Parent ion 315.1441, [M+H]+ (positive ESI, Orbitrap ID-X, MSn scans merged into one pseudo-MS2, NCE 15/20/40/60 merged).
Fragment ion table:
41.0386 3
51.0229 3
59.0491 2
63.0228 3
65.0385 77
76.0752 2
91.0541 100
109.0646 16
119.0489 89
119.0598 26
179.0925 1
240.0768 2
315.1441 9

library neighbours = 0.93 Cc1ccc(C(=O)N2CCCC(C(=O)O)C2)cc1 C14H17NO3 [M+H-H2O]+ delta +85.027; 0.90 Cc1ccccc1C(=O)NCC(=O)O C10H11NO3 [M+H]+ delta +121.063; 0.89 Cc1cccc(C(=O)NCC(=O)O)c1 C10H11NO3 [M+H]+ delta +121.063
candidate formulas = C15H22O7 (+0.9 ppm), C12H23FO8 (-2.8 ppm), C16H18N4O3 (-3.4 ppm), C8H20ClFN8O2 (-4.3 ppm); 20 CHNOPSFCl formulas within 5 ppm
formula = C16H18N4O3
smiles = COCCNC(=O)c1nccnc1NC(=O)c1ccc(C)cc1
name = N-(2-METHOXYETHYL)-3-(4-METHYLBENZAMIDO)PYRAZINE-2-CARBOXAMIDE
